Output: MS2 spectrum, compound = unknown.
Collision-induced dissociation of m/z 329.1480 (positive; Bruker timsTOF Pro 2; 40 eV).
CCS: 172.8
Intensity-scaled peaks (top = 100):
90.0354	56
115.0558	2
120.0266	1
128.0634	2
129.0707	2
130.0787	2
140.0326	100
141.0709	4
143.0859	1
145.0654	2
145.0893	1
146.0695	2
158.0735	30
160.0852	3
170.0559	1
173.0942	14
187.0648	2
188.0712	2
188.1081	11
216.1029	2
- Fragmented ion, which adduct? [M+H]+
- Monoisotopic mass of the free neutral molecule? 328.1399
- Elemental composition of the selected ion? C16H20F3N2O2+
- Peak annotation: 173.0942 C12H13O+; 140.0326 C4H5F3NO+
- What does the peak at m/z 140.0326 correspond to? C4H5F3NO+
- To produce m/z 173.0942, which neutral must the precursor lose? C4H7F3N2O
- Identify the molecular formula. C16H19F3N2O2
- Anyone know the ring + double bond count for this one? 7
- functional_groups: methoxy; urea; benzene ring; trifluoromethyl
- Please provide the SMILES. COc1ccc2c(c1)C1(CC1)CN(C(=O)N(C)CC(F)(F)F)C2
